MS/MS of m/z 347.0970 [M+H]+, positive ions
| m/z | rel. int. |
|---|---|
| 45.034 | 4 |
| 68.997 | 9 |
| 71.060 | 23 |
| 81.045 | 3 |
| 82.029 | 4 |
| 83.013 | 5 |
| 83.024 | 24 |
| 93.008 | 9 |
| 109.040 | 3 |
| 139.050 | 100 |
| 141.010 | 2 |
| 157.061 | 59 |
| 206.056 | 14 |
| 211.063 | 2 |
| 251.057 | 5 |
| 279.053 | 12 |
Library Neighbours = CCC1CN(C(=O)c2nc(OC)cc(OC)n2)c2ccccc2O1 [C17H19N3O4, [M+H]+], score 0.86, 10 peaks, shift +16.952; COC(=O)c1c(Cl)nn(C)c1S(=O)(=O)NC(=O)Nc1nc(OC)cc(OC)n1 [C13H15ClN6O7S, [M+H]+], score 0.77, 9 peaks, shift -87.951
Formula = C13H13F3N4O4
Rdbe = 8
Smiles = O(C)c1cc(OC)nc(-n2ncc(C(=O)OCC)c2C(F)(F)F)n1
Instrument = Orbitrap ID-X
Collision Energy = NCE 60%
